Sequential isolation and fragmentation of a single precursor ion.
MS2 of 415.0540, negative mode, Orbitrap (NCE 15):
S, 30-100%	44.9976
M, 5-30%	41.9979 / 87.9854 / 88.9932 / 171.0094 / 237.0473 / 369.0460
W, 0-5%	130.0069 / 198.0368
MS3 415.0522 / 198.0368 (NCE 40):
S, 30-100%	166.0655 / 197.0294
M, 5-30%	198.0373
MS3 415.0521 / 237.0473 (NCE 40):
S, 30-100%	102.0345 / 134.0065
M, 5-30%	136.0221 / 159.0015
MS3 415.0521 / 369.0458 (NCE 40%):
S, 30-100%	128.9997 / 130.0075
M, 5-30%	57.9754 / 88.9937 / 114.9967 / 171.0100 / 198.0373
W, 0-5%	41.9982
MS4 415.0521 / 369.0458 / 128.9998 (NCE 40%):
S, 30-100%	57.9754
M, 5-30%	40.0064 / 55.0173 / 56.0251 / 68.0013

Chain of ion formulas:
C18H15N4O4S2-, minus CH2O2 gives C17H13N4O2S2-, minus C14H10NOS gives C3H3N3OS-
What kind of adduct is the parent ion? [M+HCOO]-
Formula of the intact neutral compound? C17H14N4O2S2
Output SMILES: NC(=O)CSc1nnc(CN2c3ccccc3Sc3ccccc32)o1
Name: 2-{[5-(10H-phenothiazin-10-ylmethyl)-1,3,4-oxadiazol-2-yl]sulfanyl}acetamide
